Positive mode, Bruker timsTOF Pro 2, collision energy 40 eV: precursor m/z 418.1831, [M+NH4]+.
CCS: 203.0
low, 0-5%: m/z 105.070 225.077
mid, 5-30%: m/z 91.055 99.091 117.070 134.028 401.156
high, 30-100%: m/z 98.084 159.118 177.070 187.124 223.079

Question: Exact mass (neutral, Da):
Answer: 400.1490
Question: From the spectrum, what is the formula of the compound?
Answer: C18H28N2O4S2
Question: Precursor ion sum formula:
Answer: C18H32N3O4S2+
Question: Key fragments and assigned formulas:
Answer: 401.156 C18H29N2O4S2+, 223.079 C12H15O2S+, 159.118 C12H15+, 134.028 C4H8NO2S+, 117.070 C9H9+, 99.091 C5H11N2+, 98.084 C5H10N2+, 91.055 C7H7+
Question: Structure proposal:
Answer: C1CCC(c2ccc(S(=O)(=O)N3CCCN(S(C)(=O)=O)CC3)cc2)CC1
